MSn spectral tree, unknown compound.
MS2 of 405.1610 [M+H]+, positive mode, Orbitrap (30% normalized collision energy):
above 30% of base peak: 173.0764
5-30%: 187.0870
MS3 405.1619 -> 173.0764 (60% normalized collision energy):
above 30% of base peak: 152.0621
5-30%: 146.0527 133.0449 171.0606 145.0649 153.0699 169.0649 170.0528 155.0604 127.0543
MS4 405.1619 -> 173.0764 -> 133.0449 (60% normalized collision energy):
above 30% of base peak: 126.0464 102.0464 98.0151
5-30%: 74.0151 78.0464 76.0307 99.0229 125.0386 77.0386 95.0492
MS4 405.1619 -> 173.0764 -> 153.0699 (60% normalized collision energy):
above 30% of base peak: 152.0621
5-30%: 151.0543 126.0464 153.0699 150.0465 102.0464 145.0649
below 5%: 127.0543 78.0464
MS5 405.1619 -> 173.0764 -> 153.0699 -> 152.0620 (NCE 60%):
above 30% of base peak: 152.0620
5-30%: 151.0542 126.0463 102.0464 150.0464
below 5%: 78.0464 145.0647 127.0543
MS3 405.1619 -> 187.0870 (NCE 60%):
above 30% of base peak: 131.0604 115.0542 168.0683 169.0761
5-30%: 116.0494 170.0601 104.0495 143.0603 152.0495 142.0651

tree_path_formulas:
C24H22FN2O3+ -(C12H12N2O3)-> C12H10F+ -(C3H4)-> C9H6F+
C24H22FN2O3+ -(C12H12N2O3)-> C12H10F+ -(FH)-> C12H9+ -(H)-> C12H8+
C24H22FN2O3+ -(C13H11FO2)-> C11H11N2O+
1. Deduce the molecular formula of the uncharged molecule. C24H21FN2O3
2. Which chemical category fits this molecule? Naphthalenes
3. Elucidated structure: C(#N)c1ccc(CCCC(=O)O)c(NC(=O)C(C)c2ccc(F)c3ccccc23)c1
4. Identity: ONO-AE3-208
